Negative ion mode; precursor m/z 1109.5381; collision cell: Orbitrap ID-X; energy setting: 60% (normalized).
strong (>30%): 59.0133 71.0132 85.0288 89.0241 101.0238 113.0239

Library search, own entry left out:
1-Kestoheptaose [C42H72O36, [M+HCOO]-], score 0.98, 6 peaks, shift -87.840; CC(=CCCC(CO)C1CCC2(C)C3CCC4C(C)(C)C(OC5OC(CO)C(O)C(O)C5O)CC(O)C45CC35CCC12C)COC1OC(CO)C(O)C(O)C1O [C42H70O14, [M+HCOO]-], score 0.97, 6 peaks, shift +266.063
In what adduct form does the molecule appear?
[M+HCOO]-
Provide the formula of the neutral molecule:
C51H84O23
What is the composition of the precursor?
C52H85O25-
Into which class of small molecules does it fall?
Lipids and lipid-like molecules > Steroids and steroid derivatives
Natural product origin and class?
Terpenoids; Steroids; Furostane steroids
Name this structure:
Protogracillin
Write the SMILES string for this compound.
C1CC(OC2OC(CO)C(O)C(OC3OC(CO)C(O)C(O)C3O)C2OC2OC(C)C(O)C(O)C2O)CC2=CCC3C(CCC4(C)C3CC3OC(O)(CCC(C)COC5OC(CO)C(O)C(O)C5O)C(C)C34)C12C
